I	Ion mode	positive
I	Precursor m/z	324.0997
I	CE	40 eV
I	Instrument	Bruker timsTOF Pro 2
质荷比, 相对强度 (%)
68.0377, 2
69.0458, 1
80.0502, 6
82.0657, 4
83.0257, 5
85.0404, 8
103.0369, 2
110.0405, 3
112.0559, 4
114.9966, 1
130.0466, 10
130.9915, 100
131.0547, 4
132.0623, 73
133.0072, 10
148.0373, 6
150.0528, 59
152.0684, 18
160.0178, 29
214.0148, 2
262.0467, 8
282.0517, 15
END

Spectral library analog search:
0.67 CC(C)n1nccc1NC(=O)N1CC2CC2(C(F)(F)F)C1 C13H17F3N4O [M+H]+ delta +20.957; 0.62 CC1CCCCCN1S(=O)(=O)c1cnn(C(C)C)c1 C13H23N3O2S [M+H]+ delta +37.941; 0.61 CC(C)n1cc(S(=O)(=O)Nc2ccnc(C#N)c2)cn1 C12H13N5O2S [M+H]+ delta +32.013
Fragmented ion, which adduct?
[M+H]+
Predicted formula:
C12H16F3N3O2S
Enter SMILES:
CC(C)n1cc(S(=O)(=O)N2CC=C(C(F)(F)F)CC2)cn1
